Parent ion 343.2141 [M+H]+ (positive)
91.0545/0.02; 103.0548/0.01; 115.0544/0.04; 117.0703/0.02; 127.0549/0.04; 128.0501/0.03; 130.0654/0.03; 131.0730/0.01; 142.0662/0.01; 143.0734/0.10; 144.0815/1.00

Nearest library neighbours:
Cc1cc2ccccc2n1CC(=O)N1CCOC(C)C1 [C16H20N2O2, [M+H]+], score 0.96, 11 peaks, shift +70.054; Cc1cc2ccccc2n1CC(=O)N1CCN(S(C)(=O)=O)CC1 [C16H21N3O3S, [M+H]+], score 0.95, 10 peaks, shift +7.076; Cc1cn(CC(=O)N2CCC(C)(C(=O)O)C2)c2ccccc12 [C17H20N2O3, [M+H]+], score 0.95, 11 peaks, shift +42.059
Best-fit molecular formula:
C19H26N4O2
What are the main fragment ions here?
144.0815 C10H10N+; 143.0734 C10H9N+; 128.0501 C9H6N+; 127.0549 C10H7+; 115.0544 C9H7+
Substructure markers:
130.0654 = indolylmethyl (quinolinium)
Name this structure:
N-[2-(4-acetylpiperazin-1-yl)ethyl]-2-(3-methyl-1H-indol-1-yl)acetamide
Identify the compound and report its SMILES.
c1c(C)c2ccccc2n1CC(=O)NCCN1CCN(C(C)=O)CC1
Which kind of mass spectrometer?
Bruker timsTOF Pro 2
CE:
60 eV
Collision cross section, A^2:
187.4
